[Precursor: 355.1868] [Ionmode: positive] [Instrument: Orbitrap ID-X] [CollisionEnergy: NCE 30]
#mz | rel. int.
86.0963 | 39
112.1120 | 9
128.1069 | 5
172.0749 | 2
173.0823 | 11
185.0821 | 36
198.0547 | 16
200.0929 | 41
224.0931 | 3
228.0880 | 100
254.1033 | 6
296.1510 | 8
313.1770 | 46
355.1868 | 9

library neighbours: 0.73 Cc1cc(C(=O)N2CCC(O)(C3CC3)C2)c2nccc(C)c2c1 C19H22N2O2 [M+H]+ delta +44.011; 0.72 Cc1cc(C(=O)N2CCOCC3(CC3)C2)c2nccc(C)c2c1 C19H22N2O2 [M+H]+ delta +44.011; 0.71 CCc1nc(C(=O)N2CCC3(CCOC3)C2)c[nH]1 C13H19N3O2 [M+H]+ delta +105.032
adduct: [M+H]+
formula: C18H22N6O2
neutral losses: C2H2O (ketene) to 313.1770
smiles: C(C)(C)CC(NC(C)=O)c1nc(Cc2nncn2-c2ccccc2)no1
